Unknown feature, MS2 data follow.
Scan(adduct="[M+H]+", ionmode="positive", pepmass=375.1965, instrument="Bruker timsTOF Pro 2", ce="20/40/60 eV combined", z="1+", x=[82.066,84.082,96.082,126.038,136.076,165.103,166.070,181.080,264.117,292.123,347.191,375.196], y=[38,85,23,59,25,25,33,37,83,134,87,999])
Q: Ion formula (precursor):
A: C18H27N6OS+
Q: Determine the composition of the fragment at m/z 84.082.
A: C5H10N+
Q: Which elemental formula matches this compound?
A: C18H26N6OS
Q: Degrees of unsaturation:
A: 9
Q: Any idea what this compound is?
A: 3-(4-methyl-1,3-thiazol-2-yl)-1-[5-methyl-1-(piperidin-4-yl)-1H-1,2,3-triazole-4-carbonyl]piperidine
Q: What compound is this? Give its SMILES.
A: Cc1csc(C2CCCN(C(=O)c3nnn(C4CCNCC4)c3C)C2)n1
